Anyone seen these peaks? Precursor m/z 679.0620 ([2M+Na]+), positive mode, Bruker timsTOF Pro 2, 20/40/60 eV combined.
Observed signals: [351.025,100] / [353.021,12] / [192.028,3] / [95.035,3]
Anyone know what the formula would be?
C13H13FN2O3S2
Identify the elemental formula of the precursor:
C26H26F2N4NaO6S4+
